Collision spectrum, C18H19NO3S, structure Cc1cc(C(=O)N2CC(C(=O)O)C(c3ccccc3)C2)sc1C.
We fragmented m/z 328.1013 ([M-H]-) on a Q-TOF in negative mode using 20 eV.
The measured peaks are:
peak 111.0275 119 C6H7S-, peak 117.0712 1000 C9H9-, peak 154.0332 463 C7H8NOS-, peak 284.1120 150 C17H18NOS-, peak 328.1026 820 C18H18NO3S-
